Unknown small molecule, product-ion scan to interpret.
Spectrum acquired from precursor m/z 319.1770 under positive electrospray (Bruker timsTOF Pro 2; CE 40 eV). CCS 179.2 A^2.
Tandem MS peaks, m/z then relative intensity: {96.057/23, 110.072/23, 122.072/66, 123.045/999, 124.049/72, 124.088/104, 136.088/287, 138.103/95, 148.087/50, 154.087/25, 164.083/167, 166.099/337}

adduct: [M+H]+
neutral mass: 318.1692
precursor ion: C16H23N4O3+
fragments: 166.099 C8H12N3O+, 164.083 C8H10N3O+, 148.087 C8H10N3+, 138.103 C7H12N3+, 136.088 C7H10N3+, 124.088 C6H10N3+, 123.045 C7H7O2+, 122.072 C6H8N3+
formula: C16H22N4O3
rdbe: 8
groups: amide, furan
smiles: Cc1n[nH]c(C2CCOC2CN(C)C(=O)c2cc(C)c(C)o2)n1
